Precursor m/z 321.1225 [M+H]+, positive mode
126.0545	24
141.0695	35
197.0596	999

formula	C19H16N2O3
fragments	197.0596 C13H9O2+, 141.0695 C11H9+
groups	amide, methoxy, benzene ring, pyridine
smiles	COc1ccc(NC(=O)c2ccccc2Oc2ccccc2)cn1
instrument	Orbitrap ID-X
collision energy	NCE 60%
